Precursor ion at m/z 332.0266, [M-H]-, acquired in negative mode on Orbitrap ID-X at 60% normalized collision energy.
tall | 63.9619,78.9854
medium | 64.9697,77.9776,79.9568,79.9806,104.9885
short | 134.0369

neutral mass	333.0341
formula	C12H15NO6S2
groups	carboxylic acid, sulfone, sulfonamide, benzene ring
smiles	O=C(O)c1ccc(CS(=O)(=O)NC2CCS(=O)(=O)C2)cc1
